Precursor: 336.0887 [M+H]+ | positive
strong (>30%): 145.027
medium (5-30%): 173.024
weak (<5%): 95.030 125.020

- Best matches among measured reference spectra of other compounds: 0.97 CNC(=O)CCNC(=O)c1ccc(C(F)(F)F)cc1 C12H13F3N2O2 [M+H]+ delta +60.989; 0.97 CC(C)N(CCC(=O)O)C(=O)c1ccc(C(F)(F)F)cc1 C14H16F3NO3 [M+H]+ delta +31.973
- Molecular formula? C14H16F3NO3S
- Formula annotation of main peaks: 145.027 C7H4F3+
- What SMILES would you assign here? CS(=O)(=O)CC1(CNC(=O)c2ccc(C(F)(F)F)cc2)CC1
- Which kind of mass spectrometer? Bruker timsTOF Pro 2
- Energy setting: 60 eV
- CCS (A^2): 173.2
